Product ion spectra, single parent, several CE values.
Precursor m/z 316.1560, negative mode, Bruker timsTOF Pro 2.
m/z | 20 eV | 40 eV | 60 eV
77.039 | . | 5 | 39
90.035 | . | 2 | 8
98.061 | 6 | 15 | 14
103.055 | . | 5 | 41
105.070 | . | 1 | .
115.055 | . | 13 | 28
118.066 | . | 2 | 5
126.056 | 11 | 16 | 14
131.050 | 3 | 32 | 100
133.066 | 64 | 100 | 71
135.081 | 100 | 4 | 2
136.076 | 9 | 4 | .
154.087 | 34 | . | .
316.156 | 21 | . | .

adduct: [M-H]-
fragments: 154.087 C8H12NO2-; 135.081 C9H11O-; 133.066 C9H9O-; 126.056 C6H8NO2-; 115.055 C9H7-; 103.055 C8H7-; 98.061 C5H8NO-; 77.039 C6H5-
formula: C18H23NO4
smiles: O(CCCc1ccccc1)C1CCN(C(=O)C2(C(=O)O)CC2)C1
